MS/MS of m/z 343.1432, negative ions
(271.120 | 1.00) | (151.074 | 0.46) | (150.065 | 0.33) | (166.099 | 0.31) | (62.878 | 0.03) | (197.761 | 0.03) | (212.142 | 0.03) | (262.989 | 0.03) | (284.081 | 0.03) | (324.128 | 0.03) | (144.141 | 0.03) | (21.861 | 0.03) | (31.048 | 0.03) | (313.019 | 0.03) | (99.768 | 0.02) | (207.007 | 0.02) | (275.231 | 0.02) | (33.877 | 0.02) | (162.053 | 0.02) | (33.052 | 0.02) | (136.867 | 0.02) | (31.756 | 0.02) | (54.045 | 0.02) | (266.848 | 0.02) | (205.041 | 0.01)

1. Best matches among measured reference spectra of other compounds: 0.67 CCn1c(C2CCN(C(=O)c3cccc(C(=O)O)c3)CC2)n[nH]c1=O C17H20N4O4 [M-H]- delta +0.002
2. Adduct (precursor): [M-H]-
3. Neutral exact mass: 344.1485
4. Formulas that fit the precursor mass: C11H22F2N4O6 (-0.8 ppm), C17H20N4O4 (+5.9 ppm), C16H24O8 (+9.8 ppm); 63 CHNOPSFCl formulas within 10 ppm
5. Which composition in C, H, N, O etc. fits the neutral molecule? C17H20N4O4
6. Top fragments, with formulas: 166.099 C8H12N3O-
7. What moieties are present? carboxylic acid, amide, benzene ring, piperidine
8. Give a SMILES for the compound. CCn1c(C2CCN(C(=O)c3ccc(C(=O)O)cc3)CC2)n[nH]c1=O
9. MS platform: Bruker timsTOF Pro 2
10. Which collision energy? 40 eV
11. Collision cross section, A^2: 218.8
